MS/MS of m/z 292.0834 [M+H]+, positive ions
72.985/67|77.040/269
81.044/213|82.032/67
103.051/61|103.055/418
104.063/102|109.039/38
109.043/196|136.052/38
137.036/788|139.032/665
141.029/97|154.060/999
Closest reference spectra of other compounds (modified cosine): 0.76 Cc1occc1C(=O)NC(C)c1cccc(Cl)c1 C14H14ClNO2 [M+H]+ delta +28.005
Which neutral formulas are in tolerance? C8H15F2NO8 (-1.5 ppm), C12H13ClF3N3 (+3.8 ppm), C14H14ClN3O2 (-4.6 ppm), C10H10ClN9 (+4.7 ppm), C7H13F4N5OS (-5.4 ppm); 41 CHNOPSFCl formulas within 10 ppm
Formula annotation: C14H14ClN3O2
Assigned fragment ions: 154.060 C6H8N3O2+; 104.063 C8H8+; 103.055 C8H7+; 81.044 C4H5N2+; 77.040 C6H5+
Diagnostic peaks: 77.040 = phenyl
Anyone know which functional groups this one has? amide, methoxy, benzene ring, aryl chloride
Q: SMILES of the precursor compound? COc1ccc(C(=O)NC(C)c2cccc(Cl)c2)nn1
So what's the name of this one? N-[1-(3-chlorophenyl)ethyl]-6-methoxypyridazine-3-carboxamide
Instrument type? Bruker timsTOF Pro 2
Energy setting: stepped 20/40/60 eV
